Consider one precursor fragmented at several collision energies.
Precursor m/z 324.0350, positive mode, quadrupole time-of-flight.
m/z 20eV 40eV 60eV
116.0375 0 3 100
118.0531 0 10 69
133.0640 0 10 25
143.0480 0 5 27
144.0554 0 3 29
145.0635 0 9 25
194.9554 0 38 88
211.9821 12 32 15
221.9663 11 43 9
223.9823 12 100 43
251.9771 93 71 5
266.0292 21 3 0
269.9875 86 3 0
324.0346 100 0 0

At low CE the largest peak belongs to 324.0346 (C13H15BrN3O2+); by high CE, 116.0375 (C7H4N2+) is largest.
Adduct	[M+H]+
Fragments	269.9875 C9H9BrN3O2+; 266.0292 C11H13BrN3+; 251.9771 C9H7BrN3O+; 223.9823 C8H7BrN3+; 221.9663 C8H5BrN3+; 211.9821 C7H7BrN3+; 194.9554 C7H4BrN2+; 144.0554 C8H6N3+
Formula	C13H14BrN3O2
Smiles	O=C(COCC1CC1)Nc1cc(Br)c2cc[nH]c2n1
